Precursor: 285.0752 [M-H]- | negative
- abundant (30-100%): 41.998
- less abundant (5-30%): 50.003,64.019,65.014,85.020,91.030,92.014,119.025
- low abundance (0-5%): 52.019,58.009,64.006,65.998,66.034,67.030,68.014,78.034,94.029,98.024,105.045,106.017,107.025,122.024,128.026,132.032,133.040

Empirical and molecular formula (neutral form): C9H11FN6O4
Can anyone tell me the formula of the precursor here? C9H10FN6O4-
What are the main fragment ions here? 85.020 C3H2FN2-, 65.014 C3HN2-, 41.998 CNO-
Telltale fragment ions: 41.998 = cyanate
Predicted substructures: alcohol; pyrimidine; aryl fluoride
Candidate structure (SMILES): [N-]=[N+]=NC1C(CO)OC(n2cc(F)c(N)nc2=O)C1O
Instrument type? Orbitrap ID-X
Which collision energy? 60% (normalized)
